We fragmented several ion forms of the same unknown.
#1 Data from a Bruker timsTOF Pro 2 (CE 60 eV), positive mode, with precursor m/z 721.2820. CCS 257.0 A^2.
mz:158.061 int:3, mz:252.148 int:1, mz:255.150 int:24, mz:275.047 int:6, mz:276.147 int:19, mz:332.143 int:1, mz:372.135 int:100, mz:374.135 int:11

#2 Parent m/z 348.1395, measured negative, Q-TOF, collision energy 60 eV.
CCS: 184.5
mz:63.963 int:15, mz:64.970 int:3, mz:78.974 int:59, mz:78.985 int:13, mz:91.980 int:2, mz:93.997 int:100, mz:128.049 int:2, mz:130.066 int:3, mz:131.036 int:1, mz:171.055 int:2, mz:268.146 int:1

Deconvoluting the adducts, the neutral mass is 349.1464 from 721.2820 as [2M+Na]+; 349.1468 from 348.1395 as [M-H]-.
Which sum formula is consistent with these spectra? C17H23N3O3S. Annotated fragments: from the [2M+Na]+ precursor, 372.135 C17H23N3NaO3S+, 276.147 C16H19N3Na+. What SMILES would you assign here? c1ccc2c(c1)c(C(=O)N1CCCCC1CNS(C)(=O)=O)cn2C.
